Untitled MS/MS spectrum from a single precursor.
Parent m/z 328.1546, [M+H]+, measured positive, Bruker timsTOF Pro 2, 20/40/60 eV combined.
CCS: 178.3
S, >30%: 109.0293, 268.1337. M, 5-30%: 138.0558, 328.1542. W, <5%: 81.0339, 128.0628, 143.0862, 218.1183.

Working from [M+H]+: M = 328.1546 - 1.0073 = 327.1473 Da.
Taking C19H21NO4 from the 40 candidates at 10 ppm (+0.8 ppm error, RDBE 10).
Key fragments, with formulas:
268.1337 C17H18NO2+, loss of C2H4O2
138.0558 C7H8NO2+, loss of C12H14O2
109.0293 C6H5O2+, loss of C13H17NO2
Putative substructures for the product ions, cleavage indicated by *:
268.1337 *C1(c2ccccc2)CCN(C(=O)c2occc2C)CC1
109.0293 *C(=O)c1occc1C
The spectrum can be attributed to methyl 1-(3-methylfuran-2-carbonyl)-4-phenylpiperidine-4-carboxylate, C19H21NO4, C(=O)(c1occc1C)N1CCC(C(=O)OC)(c2ccccc2)CC1.
